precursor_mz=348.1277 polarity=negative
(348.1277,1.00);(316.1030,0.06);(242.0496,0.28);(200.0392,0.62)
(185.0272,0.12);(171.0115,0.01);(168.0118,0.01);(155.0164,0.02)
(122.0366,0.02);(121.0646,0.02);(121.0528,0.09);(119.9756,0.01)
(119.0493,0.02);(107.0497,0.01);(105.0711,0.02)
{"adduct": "[M-H]-", "formula": "C18H23NO4S", "groups": "alcohol, methoxy, sulfonamide, benzene ring", "smiles": "C(c1ccccc1C)C(CO)NS(=O)(=O)c1cc(C)ccc1OC", "instrument": "Bruker timsTOF Pro 2", "collision_energy": "20/40/60 eV combined", "ccs": "180.6"}
